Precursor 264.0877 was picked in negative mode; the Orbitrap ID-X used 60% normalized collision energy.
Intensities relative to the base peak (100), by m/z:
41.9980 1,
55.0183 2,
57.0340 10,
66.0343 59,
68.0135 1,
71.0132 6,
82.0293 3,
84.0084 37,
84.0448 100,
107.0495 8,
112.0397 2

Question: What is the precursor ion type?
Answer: [M-H]-
Question: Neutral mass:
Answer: 265.0950
Question: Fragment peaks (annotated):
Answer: 84.0448 C4H6NO-; 84.0084 C3H2NO2-; 71.0132 C3H3O2-; 66.0343 C4H4N-; 57.0340 C3H5O-
Question: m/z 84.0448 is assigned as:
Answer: C4H6NO-
Question: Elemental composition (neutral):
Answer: C13H15NO5
Question: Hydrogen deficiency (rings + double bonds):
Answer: 7
Question: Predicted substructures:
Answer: carboxylic acid, alcohol, carbamate, benzene ring, pyrrolidine
Question: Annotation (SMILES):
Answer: O=C(O)C1CC(O)CN1C(=O)OCc1ccccc1
